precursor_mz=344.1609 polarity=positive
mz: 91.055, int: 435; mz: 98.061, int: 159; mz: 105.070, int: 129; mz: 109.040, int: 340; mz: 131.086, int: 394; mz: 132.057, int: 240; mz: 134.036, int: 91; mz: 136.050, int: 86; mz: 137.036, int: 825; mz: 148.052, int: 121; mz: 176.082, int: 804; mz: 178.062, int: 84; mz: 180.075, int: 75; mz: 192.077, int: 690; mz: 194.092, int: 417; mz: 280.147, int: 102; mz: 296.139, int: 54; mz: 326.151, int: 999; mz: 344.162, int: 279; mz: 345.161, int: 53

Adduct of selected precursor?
[M+H]+
Candidate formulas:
C11H21N9O2S (-0.8 ppm), C18H21N3O4 (+1.2 ppm), C13H21F4N3O3 (+5.0 ppm), C18H22ClN5 (-8.0 ppm); 51 CHNOPSFCl formulas within 10 ppm
Q: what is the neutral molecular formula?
C18H21N3O4
Fragment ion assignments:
326.151 C18H20N3O3+, 192.077 C9H10N3O2+, 176.082 C9H10N3O+, 137.036 C6H5N2O2+, 91.055 C7H7+
Any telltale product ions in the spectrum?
91.055 = benzyl/tropylium
Structure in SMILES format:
Cn1ncc(C(=O)O)c1C(=O)N1CCOC(CCc2ccccc2)C1
Instrument:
Bruker timsTOF Pro 2
Energy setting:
20/40/60 eV combined
CCS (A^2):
174.8
